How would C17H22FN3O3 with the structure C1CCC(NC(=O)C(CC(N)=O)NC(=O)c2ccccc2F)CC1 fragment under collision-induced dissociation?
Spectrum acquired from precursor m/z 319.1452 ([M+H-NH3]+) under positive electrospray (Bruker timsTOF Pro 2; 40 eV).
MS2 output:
intense at m/z 123.0245 [C7H4FO+].
moderate at m/z 95.0297 [C6H4F+]	98.0241 [C4H4NO2+].
faint at m/z 75.0231 [C6H3+]	83.0856 [C6H11+].
CCS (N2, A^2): 175.4
